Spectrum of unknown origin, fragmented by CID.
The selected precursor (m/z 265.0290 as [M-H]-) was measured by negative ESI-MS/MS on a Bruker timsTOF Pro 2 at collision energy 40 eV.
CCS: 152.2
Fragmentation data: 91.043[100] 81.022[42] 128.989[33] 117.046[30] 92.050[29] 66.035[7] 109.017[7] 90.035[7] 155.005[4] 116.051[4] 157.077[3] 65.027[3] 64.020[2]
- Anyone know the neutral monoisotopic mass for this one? 266.0361
- Formula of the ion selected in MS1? C11H9N2O4S-
- Note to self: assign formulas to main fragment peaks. 128.989 C4H3NO2S-, 91.043 C6H5N-, 81.022 C4H3NO-
- What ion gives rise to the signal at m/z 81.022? C4H3NO-
- Neutral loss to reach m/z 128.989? C7H6NO2
- Which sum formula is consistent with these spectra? C11H10N2O4S
- Note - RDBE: 8
- Which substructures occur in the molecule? carboxylic acid; aniline nitrogen; sulfonamide; benzene ring
- Suggested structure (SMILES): O=C(O)c1cc(S(=O)(=O)Nc2ccccc2)c[nH]1
